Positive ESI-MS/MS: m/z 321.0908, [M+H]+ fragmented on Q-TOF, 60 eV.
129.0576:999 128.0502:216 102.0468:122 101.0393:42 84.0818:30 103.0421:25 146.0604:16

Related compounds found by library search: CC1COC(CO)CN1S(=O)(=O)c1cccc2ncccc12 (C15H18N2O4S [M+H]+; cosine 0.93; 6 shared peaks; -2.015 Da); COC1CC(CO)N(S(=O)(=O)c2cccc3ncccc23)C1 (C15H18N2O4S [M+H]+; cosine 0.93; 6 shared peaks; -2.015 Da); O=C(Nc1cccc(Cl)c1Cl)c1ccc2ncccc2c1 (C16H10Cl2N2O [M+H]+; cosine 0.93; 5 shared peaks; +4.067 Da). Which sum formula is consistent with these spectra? C15H16N2O4S. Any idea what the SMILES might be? O=C(O)C1CCCCN1S(=O)(=O)c1cccc2ccncc12.
